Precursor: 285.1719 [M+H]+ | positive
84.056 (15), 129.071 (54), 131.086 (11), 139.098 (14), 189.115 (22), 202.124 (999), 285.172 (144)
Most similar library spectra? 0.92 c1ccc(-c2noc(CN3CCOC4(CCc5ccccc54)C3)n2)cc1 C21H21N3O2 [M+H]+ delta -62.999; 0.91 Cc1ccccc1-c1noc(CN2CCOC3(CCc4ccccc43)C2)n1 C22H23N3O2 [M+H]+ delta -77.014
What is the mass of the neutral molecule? 284.1637
State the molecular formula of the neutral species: C16H20N4O
Structure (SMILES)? Cn1cnnc1CN1CCOC2(CCc3ccccc32)C1
Instrument: Bruker timsTOF Pro 2
Which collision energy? 20 eV
Collision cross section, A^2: 166.1
